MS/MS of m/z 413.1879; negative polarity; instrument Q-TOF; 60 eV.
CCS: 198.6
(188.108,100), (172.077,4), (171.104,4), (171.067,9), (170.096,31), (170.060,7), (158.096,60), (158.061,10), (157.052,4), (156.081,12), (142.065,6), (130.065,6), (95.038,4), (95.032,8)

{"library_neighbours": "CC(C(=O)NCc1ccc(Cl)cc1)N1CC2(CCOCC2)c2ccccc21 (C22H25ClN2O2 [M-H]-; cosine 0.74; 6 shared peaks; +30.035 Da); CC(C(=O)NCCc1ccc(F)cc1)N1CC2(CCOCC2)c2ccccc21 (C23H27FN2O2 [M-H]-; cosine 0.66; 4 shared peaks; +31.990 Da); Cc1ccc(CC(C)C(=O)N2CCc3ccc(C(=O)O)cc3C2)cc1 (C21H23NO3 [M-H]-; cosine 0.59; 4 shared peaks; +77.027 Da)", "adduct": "[M+HCOO]-", "candidate_formulas": "C22H25FN2O2 (-0.8 ppm), C13H28N4O8 (-2.8 ppm), C15H30F2N4S2 (+4.6 ppm), C22H28N2OS (-6.9 ppm); 51 CHNOPSFCl formulas within 10 ppm", "formula": "C22H25FN2O2", "fragments": "188.108 C12H14NO-, 170.096 C12H12N-, 158.096 C11H12N-", "name": "2-{1,2-dihydrospiro[indole-3,4'-oxan]-1-yl}-N-[(2-fluorophenyl)methyl]propanamide", "smiles": "C1COCCC12CN(C(C)C(=O)NCc1ccccc1F)c1ccccc12"}
